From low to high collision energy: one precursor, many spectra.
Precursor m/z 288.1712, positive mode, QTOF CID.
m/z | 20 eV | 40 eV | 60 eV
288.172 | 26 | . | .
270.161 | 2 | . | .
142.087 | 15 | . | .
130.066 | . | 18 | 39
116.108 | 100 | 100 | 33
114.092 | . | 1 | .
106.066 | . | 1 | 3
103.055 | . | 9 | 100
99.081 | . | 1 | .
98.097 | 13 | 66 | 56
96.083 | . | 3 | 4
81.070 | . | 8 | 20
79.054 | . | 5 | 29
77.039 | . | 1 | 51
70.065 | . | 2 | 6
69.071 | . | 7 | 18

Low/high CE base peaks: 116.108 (C6H14NO+) / 103.055 (C8H7+).
Q: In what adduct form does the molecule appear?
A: [M+H]+
Q: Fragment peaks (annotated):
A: 142.087 C7H12NO2+; 130.066 C9H8N+; 116.108 C6H14NO+; 103.055 C8H7+; 98.097 C6H12N+; 81.070 C6H9+; 79.054 C6H7+; 77.039 C6H5+
Q: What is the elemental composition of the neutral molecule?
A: C16H21N3O2
Q: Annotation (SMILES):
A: c1c(C#N)cccc1CCNC(=O)N1CCC(CO)CC1
